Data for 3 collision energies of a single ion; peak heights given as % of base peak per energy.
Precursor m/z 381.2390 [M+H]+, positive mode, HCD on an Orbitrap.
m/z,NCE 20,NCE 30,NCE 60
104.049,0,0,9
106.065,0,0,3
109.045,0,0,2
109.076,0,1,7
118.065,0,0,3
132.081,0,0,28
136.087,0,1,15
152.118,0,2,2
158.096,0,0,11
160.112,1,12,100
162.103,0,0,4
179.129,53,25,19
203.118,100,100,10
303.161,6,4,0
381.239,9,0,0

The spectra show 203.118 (C12H15N2O+) as the strongest signal at low energy, with 160.112 (C11H14N+) taking its place at high energy.
{"fragments": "203.118 C12H15N2O+; 179.129 C9H15N4+; 160.112 C11H14N+; 158.096 C11H12N+; 136.087 C7H10N3+; 132.081 C9H10N+", "formula": "C21H28N6O", "smiles": "Cc1nccc(N2CCN(C(=O)NC3CCCN(c4ccccc4)C3)CC2)n1"}
